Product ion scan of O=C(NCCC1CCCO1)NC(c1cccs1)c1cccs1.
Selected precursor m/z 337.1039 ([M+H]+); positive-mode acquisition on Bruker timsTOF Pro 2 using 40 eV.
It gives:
**intense [30-100%]** 178.9990 [C9H7S2+]
**moderate [5-30%]** 135.0268, 180.9952
Ion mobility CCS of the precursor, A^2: 176.1
